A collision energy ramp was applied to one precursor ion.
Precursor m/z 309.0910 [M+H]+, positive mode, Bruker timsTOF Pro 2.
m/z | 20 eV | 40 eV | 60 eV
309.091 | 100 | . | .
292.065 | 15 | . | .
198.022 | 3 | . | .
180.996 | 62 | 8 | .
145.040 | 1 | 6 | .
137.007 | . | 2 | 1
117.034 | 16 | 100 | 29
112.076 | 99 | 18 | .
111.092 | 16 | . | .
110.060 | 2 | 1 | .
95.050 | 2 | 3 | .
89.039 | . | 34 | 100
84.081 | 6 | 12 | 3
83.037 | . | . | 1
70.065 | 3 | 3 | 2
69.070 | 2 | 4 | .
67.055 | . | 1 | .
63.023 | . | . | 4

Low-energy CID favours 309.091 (C14H17N2O4S+), whereas high-energy CID favours 89.039 (C7H5+).
fragments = 292.065 C14H14NO4S+, 180.996 C8H5O3S+, 117.034 C8H5O+, 112.076 C6H10NO+, 111.092 C6H11N2+, 89.039 C7H5+, 84.081 C5H10N+
formula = C14H16N2O4S
smiles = CC1NC(=O)CCC1NS(=O)(=O)c1cccc2ccoc12
